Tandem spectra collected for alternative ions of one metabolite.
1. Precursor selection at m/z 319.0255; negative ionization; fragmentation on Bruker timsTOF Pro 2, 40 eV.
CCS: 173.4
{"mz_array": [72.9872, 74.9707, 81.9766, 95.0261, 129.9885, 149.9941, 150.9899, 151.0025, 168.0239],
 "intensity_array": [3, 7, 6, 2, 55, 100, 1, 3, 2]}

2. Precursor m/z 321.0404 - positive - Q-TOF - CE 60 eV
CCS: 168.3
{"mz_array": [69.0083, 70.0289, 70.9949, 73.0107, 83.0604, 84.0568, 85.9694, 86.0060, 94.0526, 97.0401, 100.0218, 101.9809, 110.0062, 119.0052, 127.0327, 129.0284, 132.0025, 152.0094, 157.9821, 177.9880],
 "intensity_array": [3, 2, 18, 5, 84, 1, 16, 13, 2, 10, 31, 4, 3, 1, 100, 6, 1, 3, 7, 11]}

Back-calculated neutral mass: 320.0328 from 319.0255 as [M-H]-, 320.0331 from 321.0404 as [M+H]+.
Q: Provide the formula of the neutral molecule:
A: C9H10F2N6OS2
Q: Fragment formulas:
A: from the [M+H]+ precursor, 177.9880 C4H2F2N3OS+; 157.9821 C4HFN3OS+; 127.0327 C5H7N2S+; 100.0218 C4H6NS+; 86.0060 C3H4NS+
Q: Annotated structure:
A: CNc1nc(CNC(=O)Nc2nnc(C(F)F)s2)cs1
